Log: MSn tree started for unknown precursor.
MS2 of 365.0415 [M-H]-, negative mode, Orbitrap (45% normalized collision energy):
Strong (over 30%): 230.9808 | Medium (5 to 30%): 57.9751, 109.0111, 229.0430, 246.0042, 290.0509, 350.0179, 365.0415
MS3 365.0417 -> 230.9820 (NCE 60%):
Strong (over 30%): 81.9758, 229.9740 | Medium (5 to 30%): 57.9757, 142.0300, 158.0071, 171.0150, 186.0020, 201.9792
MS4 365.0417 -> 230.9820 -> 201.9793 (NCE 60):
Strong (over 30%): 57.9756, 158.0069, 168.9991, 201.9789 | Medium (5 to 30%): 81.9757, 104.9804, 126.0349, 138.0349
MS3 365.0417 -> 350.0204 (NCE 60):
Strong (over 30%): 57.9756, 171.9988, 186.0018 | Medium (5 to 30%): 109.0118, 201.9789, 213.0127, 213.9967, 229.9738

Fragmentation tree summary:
C19H13N2O2S2- -(CH3)-> C18H10N2O2S2-
Question: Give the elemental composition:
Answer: C19H14N2O2S2
Question: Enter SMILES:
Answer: COc1ccc(-c2csc3[nH]c(=S)n(-c4ccccc4)c(=O)c23)cc1
